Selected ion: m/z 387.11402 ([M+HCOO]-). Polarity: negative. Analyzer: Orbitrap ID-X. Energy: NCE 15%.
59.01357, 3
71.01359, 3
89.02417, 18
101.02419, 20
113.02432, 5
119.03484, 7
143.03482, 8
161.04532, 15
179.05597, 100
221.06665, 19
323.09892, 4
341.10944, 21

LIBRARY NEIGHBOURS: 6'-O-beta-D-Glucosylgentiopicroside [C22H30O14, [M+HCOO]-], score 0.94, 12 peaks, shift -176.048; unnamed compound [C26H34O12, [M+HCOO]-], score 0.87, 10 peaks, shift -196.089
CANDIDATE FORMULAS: C12H21F3N4S2 (-0.5 ppm), C12H22O11 (-1.2 ppm), C15H12F2N8 (+1.5 ppm), C12H19ClN8S (+4.8 ppm); 34 CHNOPSFCl formulas within 5 ppm
FORMULA: C12H22O11
CLASS: Organooxygen compounds
SMILES: OCC1OC(OCC2OC(O)C(O)C(O)C2O)C(O)C(O)C1O
NAME: melibiose
REPORTED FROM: Escherichia coli, Homo sapiens and 5 more
